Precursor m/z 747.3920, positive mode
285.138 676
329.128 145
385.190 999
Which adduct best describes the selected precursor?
[2M+Na]+
Chemical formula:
C20H27FN2O3
Formula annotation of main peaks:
385.190 C20H27FN2NaO3+, 329.128 C16H19FN2NaO3+
Structure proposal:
CC(C)(C)OC(=O)NC1CCCN(C(=O)C2(c3cccc(F)c3)CC2)C1
MS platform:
Bruker timsTOF Pro 2
Which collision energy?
40 eV
Collision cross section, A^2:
270.5
